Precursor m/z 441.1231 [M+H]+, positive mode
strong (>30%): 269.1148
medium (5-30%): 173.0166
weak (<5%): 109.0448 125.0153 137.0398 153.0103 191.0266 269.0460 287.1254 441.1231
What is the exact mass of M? 440.1164
Composition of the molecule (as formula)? C21H18ClFN6O2
How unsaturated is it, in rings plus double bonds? 15
Annotation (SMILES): c1(F)cc(C(CO)n2ccc(-c3ccnc(Nc4ccnn4C)n3)cc2=O)ccc1Cl
Putative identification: Ravoxertinib
Instrument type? Orbitrap ID-X
Energy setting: NCE 20%
